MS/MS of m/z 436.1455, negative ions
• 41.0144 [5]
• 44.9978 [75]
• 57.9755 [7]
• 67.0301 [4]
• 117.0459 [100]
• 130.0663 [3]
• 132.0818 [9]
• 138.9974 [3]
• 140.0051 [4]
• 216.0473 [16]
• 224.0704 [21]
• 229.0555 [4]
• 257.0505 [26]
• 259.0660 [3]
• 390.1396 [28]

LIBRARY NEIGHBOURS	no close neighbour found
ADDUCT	[M+HCOO]-
FORMULA	C21H21N5OS
FRAGMENTS	390.1396 C21H20N5OS-, 257.0505 C12H9N4OS-, 216.0473 C10H8N4S-, 132.0818 C9H10N-, 57.9755 CNS-
GROUPS	amide; aniline nitrogen; thioether; benzene ring
SMILES	O=C(CSc1nnc2n1CCN2c1ccccc1)N1CCCc2ccccc21
INSTRUMENT	Orbitrap ID-X, MSn scans merged into one pseudo-MS2
COLLISION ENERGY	NCE 15/20/40/60 merged
